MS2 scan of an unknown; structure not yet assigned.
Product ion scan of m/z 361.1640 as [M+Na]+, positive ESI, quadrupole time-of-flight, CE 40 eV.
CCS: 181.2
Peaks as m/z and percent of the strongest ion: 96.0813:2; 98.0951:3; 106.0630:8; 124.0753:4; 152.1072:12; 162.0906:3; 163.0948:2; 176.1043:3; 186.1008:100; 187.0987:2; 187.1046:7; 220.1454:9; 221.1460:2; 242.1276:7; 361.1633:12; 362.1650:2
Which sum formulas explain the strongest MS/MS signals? 242.1276 C12H17N3NaO+; 220.1454 C12H18N3O+; 186.1008 C9H13N3Na+; 152.1072 C9H14NO+; 106.0630 C5H9NNa+
Which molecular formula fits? C19H22N4O2
Which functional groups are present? amide, nitrile, benzene ring, piperidine, pyrazole
State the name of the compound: 2-[(1-oxo-1-{2-[(1H-pyrazol-1-yl)methyl]piperidin-1-yl}propan-2-yl)oxy]benzonitrile
Compound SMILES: CC(Oc1ccccc1C#N)C(=O)N1CCCCC1Cn1cccn1
